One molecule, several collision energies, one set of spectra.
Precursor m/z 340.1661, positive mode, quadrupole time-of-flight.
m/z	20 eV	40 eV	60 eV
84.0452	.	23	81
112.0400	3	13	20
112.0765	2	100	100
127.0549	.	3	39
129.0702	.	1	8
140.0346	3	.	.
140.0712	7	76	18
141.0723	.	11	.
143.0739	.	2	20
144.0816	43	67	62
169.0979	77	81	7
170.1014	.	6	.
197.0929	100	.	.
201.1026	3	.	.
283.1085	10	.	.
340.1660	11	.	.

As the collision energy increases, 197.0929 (C9H13N2O3+) gives way to 112.0765 (C6H10NO+) as the dominant ion.
Precursor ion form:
[M+H]+
Which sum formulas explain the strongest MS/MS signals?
283.1085 C16H15N2O3+, 197.0929 C9H13N2O3+, 169.0979 C8H13N2O2+, 144.0816 C10H10N+, 143.0739 C10H9N+, 140.0712 C7H10NO2+, 127.0549 C10H7+, 112.0765 C6H10NO+
Best-fit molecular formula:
C19H21N3O3
Inferred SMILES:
CCN1CC(C(=O)NCC(=O)Nc2cccc3ccccc23)CC1=O
